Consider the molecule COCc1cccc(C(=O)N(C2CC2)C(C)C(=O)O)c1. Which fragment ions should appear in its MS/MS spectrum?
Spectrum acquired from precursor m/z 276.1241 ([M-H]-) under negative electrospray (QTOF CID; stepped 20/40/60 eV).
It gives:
# strong
276.125 [C15H18NO4-] 200.108 [C13H14NO-] 163.077 171.069 [C11H9NO-] 232.135 [C14H18NO2-] 121.066 [C8H9O-]
# medium
191.108 204.103 [C12H14NO2-]
Ion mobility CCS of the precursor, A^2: 166.2
